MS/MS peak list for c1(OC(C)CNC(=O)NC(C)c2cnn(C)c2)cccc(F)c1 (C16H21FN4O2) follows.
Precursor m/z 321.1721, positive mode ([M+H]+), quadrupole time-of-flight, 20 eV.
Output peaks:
83.0611 14 C4H7N2+
101.0715 20 C4H9N2O+
109.0765 100 C6H9N2+
152.0822 9 C7H10N3O+
170.0979 12 C9H13FNO+
239.1195 3 C12H16FN2O2+
321.1727 8 C16H22FN4O2+
